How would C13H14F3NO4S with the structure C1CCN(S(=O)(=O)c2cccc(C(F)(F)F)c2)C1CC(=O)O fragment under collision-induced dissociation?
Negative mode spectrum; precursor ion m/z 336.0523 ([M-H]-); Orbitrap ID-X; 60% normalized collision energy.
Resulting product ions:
63.9619 294
64.9698 384
91.9806 23
145.0265 977
148.0432 32
159.0424 22
160.0374 368
161.0213 106
189.0162 46
191.9857 24
208.9883 999
223.9993 186
292.0618 22
